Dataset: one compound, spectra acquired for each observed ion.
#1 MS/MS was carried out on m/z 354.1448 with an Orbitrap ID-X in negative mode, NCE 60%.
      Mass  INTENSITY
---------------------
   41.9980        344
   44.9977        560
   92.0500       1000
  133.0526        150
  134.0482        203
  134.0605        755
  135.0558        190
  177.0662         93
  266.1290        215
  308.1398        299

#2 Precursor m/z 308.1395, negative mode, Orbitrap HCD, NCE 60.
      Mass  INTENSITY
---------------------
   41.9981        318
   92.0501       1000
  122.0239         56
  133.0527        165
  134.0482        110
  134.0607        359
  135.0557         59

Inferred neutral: 309.1466 from 354.1448 as [M+HCOO]-; 309.1468 from 308.1395 as [M-H]-
Identify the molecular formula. C18H19N3O2
What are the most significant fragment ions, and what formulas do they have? from the [M+HCOO]- precursor, 308.1398 C18H18N3O2-, 266.1290 C16H16N3O-, 134.0605 C8H8NO-, 92.0500 C6H6N-, 41.9980 CNO-
Give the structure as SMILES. CC(=O)Nc1ccc(C(=O)NCc2ccc(C3CC3)nc2)cc1
